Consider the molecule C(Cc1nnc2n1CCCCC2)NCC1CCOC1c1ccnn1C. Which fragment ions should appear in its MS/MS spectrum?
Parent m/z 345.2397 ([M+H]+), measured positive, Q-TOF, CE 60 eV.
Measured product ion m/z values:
**abundant** 110.0718, 122.0720, 151.0887, 152.1189, 164.1189
**less abundant** 83.0613, 95.0612, 96.0562, 96.0810, 97.0639, 108.0558, 109.0637, 136.0878, 150.1039, 193.1457
**low abundance** 123.0922, 124.0870, 135.0920, 138.0903, 153.1028
Collision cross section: 182.1
